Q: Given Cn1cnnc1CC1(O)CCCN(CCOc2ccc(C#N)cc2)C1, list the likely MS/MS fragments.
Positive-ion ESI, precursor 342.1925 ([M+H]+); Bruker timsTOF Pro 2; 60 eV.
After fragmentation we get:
80.0503 0.168 [C5H6N+]
94.0659 0.425 [C6H8N+]
95.0738 1.000 [C6H9N+]
98.0608 0.157 [C5H8NO+]
98.0721 0.754 [C4H8N3+]
108.0816 0.711 [C7H10N+]
122.0971 0.371 [C8H12N+]
123.1049 0.282 [C8H13N+]
